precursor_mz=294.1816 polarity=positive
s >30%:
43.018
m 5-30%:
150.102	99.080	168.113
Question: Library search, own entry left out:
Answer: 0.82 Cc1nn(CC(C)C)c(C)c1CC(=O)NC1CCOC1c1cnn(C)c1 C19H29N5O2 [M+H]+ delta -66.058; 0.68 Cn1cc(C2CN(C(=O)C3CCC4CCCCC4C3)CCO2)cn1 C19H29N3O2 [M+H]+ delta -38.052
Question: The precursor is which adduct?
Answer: [M+H]+
Question: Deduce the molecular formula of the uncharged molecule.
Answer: C15H23N3O3
Question: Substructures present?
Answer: amide, pyrazole
Question: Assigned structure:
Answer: CC1CC(C)C(C(=O)Nc2cc(C3CCCOC3)[nH]n2)O1
Question: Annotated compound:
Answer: 3,5-dimethyl-N-[5-(oxan-3-yl)-1H-pyrazol-3-yl]oxolane-2-carboxamide
Question: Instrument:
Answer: Orbitrap ID-X
Question: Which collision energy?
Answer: 60% (normalized)
